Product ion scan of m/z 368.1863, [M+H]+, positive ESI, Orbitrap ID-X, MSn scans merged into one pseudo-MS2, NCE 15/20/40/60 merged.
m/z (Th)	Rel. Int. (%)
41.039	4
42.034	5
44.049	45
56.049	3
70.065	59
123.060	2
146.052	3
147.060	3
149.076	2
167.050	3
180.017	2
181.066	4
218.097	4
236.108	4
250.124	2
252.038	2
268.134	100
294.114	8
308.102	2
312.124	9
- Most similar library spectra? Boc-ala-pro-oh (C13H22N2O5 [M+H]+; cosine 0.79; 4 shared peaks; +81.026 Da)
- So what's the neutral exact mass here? 367.1795
- Molecular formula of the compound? C19H26FNO5
- Precursor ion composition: C19H27FNO5+
- Peak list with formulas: 312.124 C15H19FNO5+, 294.114 C15H17FNO4+, 268.134 C14H19FNO3+, 70.065 C4H8N+, 44.049 C2H6N+
- Losses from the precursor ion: C4H8 (butene) to 312.124; C5H8O2 (a Boc group, as isobutene + CO2) to 268.134
- Structure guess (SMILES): COC(=O)c1cc(C2CCN(C(=O)OC(C)(C)C)CC2CO)ccc1F
